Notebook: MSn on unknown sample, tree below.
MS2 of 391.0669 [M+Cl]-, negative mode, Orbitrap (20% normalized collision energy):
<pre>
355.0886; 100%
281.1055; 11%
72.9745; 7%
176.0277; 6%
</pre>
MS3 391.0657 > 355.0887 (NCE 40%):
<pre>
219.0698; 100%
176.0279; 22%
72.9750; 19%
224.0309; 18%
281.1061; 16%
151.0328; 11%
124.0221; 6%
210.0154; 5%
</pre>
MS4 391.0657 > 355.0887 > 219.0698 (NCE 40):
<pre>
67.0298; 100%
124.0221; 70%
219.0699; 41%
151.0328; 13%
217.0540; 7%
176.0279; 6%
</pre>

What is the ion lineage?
C14H20ClN4O3S2- -(ClH)-> C14H19N4O3S2-
What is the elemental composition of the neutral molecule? C14H20N4O3S2. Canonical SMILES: Cc1sc2nc(SCC(=O)NCCOCCO)nc(N)c2c1C.
